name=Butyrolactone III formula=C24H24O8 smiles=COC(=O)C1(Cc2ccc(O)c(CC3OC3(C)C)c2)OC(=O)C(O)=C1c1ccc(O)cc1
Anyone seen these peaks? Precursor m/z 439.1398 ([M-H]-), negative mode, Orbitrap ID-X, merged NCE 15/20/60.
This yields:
m/z = 380.1247,379.1169,145.0295,439.1380,236.0834,132.0216,204.0423,235.0757,189.0190,117.0346,221.0602,395.1483,263.0701,207.0811,308.0675,203.0345
I = 100,77,68,33,32,27,26,23,16,15,14,13,12,11,11,10
assignment = C22H20O6-,C22H19O6-,C9H5O2-,C24H23O8-,-,C8H4O2-,C11H8O4-,-,C10H5O4-,C8H5O-,-,C23H23O6-,C17H11O3-,C15H11O-,C18H12O5-,C11H7O4-
